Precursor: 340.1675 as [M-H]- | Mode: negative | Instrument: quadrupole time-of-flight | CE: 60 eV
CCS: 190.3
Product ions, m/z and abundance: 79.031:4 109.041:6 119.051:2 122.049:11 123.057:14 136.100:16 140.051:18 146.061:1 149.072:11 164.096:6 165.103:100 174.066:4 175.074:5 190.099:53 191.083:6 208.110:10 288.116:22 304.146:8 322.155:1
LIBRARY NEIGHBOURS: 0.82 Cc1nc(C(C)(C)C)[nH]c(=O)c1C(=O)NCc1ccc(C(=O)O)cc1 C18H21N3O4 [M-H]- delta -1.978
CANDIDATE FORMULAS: C19H23N3O3 (+2.4 ppm), C14H29FNO5P (-5.7 ppm), C12H28N3O6P (+9.4 ppm); 41 CHNOPSFCl formulas within 10 ppm
FORMULA: C19H23N3O3
RDBE: 10
NAME: 2-tert-butyl-N-(2-hydroxy-2,3-dihydro-1H-inden-1-yl)-4-methyl-6-oxo-1,6-dihydropyrimidine-5-carboxamide
SMILES: c12ccccc1C(NC(=O)c1c(C)nc(C(C)(C)C)[nH]c1=O)C(O)C2
